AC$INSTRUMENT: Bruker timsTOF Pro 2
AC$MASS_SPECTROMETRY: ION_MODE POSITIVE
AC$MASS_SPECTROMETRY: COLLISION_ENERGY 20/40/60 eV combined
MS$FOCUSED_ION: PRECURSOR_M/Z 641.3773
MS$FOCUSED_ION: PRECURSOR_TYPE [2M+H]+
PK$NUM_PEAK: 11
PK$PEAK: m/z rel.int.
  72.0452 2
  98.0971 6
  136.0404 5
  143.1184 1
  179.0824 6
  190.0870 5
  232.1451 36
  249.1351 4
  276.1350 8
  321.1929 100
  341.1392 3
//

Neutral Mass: 320.1848
Formula: C16H24N4O3
Fragments: 321.1929 C16H25N4O3+, 276.1350 C14H18N3O3+, 249.1351 C12H17N4O2+, 232.1451 C13H18N3O+, 190.0870 C11H12NO2+, 179.0824 C9H11N2O2+, 136.0404 C7H6NO2+, 98.0971 C6H12N+
Smiles: CN(C)C(=O)N1CCN(C(=O)c2ccn(C)c(=O)c2)C(C)(C)C1
Name: N,N,3,3-tetramethyl-4-(1-methyl-2-oxo-1,2-dihydropyridine-4-carbonyl)piperazine-1-carboxamide
